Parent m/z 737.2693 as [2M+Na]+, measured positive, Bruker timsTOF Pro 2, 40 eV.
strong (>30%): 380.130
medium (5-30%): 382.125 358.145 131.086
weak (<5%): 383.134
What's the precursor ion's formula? C40H46N2NaO6S2+
Interpret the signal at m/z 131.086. C10H11+
Deduce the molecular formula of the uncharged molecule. C20H23NO3S
Write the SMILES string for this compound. O=S(=O)(CC)c1cccc(CC(=O)NCc2ccc(C3CC3)cc2)c1
